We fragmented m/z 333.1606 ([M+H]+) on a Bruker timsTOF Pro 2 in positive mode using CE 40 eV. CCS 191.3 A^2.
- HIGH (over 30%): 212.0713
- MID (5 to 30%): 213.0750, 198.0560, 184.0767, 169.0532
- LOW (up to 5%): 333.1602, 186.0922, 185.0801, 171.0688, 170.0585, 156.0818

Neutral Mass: 332.1525
Fragments: 212.0713 C13H10NO2+; 198.0560 C12H8NO2+; 184.0767 C12H10NO+; 171.0688 C11H9NO+; 169.0532 C11H7NO+
Formula: C21H20N2O2
Smiles: COc1ccc(C(=O)Nc2cc(C)cc(C)c2)cc1-c1ccccn1
